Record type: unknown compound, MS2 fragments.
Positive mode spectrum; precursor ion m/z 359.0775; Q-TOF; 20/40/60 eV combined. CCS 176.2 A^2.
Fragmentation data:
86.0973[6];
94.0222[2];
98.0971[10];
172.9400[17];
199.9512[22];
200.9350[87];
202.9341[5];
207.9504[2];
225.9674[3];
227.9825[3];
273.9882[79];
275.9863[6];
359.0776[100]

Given [M+H]+, one obtains M = 359.0775 - 1.0073 = 358.0702 Da.
Allowing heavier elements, C15H20BrFN2O2 fits at +2.8 ppm (RDBE 6).
Subformula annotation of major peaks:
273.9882 C10H10BrFNO2+, loss of piperidine (C5H11N)
200.9350 C7H3BrFO+, loss of C8H18N2O
199.9512 C7H4BrFN+, loss of C8H17NO2
172.9400 C6H3BrF+, loss of C9H18N2O2
98.0971 C6H12N+, loss of C9H9BrFNO2
Which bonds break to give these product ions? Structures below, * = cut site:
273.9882 *CC(CO)NC(=O)c1cc(Br)ccc1F
200.9350 *C(=O)c1cc(Br)ccc1F
172.9400 *c1cc(Br)ccc1F
98.0971 *CN1CCCCC1
Confirmed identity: 5-bromo-2-fluoro-N-[1-hydroxy-3-(piperidin-1-yl)propan-2-yl]benzamide, C15H20BrFN2O2, Brc1ccc(F)c(C(=O)NC(CO)CN2CCCCC2)c1
